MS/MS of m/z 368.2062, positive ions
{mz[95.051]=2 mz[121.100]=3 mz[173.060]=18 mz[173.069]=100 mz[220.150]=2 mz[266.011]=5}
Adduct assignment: [M+Na]+. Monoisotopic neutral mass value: 345.2165. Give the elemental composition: C18H27N5O2. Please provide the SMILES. CCn1cc(C2OCCCC2NCc2ccc(C(=O)N(C)C)[nH]2)cn1. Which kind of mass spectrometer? Bruker timsTOF Pro 2. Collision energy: 20/40/60 eV combined. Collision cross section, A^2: 191.1.
